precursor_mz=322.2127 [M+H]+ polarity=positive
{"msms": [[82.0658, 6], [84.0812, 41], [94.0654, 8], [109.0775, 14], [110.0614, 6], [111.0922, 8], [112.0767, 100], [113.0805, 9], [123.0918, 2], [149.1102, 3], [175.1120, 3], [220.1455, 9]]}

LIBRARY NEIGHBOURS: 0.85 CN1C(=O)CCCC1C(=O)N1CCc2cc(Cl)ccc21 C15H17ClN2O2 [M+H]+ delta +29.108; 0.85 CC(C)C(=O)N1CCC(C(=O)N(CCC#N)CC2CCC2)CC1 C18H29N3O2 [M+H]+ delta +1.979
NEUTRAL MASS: 321.2052
FORMULA: C17H27N3O3
PRECURSOR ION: C17H28N3O3+
SMILES: CCCC(=O)N1CCC(c2nc(C(C)(OC)C3CC3)no2)CC1
INSTRUMENT: Bruker timsTOF Pro 2
COLLISION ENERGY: 40 eV
CCS: 170.3
